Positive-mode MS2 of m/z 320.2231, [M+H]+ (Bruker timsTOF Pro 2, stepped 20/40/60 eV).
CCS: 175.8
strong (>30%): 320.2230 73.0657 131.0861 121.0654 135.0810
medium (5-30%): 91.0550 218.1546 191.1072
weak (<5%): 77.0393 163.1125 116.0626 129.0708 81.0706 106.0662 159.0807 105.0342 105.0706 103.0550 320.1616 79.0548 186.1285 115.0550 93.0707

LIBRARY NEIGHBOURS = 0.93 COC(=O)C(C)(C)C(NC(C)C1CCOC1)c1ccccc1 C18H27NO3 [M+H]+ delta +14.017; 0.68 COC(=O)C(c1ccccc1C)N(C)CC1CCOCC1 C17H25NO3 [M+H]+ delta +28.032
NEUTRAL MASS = 319.2147
FORMULA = C19H29NO3
FRAGMENTS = 131.0861 C10H11+, 121.0654 C8H9O+, 73.0657 C4H9O+
SMILES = C1CC(OC)CCC1NC(c1ccccc1)C(C)(C)C(=O)OC
NAME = methyl 3-[(4-methoxycyclohexyl)amino]-2,2-dimethyl-3-phenylpropanoate
